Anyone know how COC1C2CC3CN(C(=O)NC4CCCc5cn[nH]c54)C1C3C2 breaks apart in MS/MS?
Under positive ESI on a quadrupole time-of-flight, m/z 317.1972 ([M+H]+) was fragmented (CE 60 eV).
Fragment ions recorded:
68.051,231(C4H6N+) 77.040,234(C6H5+) 79.055,109(C6H7+) 80.050,110(C5H6N+) 81.046,74(C4H5N2+) 81.058,67(C5H7N+) 91.055,80(C7H7+) 93.058,38(C6H7N+) 93.070,73(C7H9+) 94.066,367(C6H8N+) 103.055,53(C8H7+) 104.051,61(C7H6N+) 105.071,250(C8H9+) 106.053,47(C6H6N2+) 107.086,25(C8H11+) 120.082,28(C8H10N+) 121.077,999(C7H9N2+) 122.097,246(C8H12N+) 154.123,77(C9H16NO+) 165.103,25(C9H13N2O+)
